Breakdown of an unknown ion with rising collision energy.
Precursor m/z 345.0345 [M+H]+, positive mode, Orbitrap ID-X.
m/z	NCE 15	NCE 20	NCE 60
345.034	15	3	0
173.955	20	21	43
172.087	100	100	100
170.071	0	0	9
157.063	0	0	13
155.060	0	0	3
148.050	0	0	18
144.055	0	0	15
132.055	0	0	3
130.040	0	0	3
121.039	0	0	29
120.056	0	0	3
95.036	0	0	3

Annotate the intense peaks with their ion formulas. 173.955 C5H5BrNO+, 172.087 C10H10N3+, 157.063 C9H7N3+, 144.055 C8H6N3+. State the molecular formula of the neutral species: C15H13BrN4O. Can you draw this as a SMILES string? N#Cc1cccc(N2CCC(Oc3ccncc3Br)C2)n1.
